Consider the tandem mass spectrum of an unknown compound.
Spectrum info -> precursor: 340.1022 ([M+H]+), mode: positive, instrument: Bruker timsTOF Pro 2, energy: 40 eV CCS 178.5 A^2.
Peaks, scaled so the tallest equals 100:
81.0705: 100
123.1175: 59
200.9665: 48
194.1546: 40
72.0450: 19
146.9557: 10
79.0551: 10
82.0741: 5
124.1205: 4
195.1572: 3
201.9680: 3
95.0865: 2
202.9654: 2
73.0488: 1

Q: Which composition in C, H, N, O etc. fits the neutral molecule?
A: C15H22BrN3O
Q: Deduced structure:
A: CC(NC(=O)CCn1cc(Br)cn1)C1CC2CCC1C2
